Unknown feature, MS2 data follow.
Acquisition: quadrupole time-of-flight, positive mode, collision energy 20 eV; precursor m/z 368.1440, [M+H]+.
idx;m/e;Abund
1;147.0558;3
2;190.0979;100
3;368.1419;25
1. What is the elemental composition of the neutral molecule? C20H21N3O2S
2. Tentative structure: CN(Cc1nc2ccccc2c(=O)[nH]1)C(=O)CSCCc1ccccc1
3. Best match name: N-methyl-N-[(4-oxo-3,4-dihydroquinazolin-2-yl)methyl]-2-[(2-phenylethyl)sulfanyl]acetamide
